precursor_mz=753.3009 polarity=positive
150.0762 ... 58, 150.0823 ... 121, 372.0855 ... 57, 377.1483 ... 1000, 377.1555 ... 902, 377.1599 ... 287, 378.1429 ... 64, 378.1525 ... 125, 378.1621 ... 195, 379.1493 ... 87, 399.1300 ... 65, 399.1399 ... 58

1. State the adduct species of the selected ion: [2M+H]+
2. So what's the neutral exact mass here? 376.1457
3. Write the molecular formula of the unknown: C19H24N2O4S
4. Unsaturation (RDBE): 9
5. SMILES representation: CCCOc1cc(C)c(C)cc1S(=O)(=O)Nc1ccc(NC(C)=O)cc1
6. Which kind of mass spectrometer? Bruker timsTOF Pro 2
7. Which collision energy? 20 eV
8. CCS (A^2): 277.4
